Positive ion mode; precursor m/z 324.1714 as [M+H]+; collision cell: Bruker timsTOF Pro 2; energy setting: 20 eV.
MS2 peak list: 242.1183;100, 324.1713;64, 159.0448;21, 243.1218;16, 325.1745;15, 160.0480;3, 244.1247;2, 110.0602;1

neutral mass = 323.1634
formula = C19H21N3O2
groups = amide; benzene ring; piperidine; furan; imidazole
smiles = Cc1ccc2oc(C(=O)N3CCCC(n4ccnc4C)C3)cc2c1
